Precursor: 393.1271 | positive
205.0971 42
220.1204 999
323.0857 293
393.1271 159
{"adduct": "[M+H]+", "neutral_mass": "392.1206", "formula": "C19H21FN2O4S", "fragments": "323.0857 C15H16FN2O3S+; 220.1204 C12H16N2O2+; 205.0971 C11H13N2O2+", "groups": "lactam; aniline nitrogen; sulfonamide; benzene ring; aryl fluoride", "smiles": "Cc1cc(F)ccc1S(=O)(=O)Nc1ccc2c(c1)N(C)C(=O)C(C)(C)CO2", "instrument": "Orbitrap ID-X", "collision_energy": "15% (normalized)"}
